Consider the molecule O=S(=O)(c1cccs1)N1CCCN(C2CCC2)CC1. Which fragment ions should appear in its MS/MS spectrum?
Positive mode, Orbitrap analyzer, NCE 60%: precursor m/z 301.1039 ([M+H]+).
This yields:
[99.091]=14.0 C5H11N2+
[98.083]=13.3 C5H10N2+
[83.073]=25.8 C5H9N+
[82.065]=15.4 C5H8N+
[70.065]=15.0 C4H8N+
[58.065]=9.7 C3H8N+
[55.054]=100.0 C4H7+
[44.049]=14.0 C2H6N+
